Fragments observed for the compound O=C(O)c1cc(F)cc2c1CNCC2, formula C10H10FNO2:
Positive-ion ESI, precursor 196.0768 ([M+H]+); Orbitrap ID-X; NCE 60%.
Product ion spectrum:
m_z <- c(103.0539, 109.0445, 115.0539, 117.0570, 130.0649, 133.0446, 135.0476, 151.0551)
rel <- c(27, 49, 70, 66, 30, 100, 26, 22)
annotation <- c("C8H7+", "C7H6F+", "C9H7+", "C8H7N+", "C9H8N+", "C9H6F+", "C8H6FN+", "C9H8FO+")
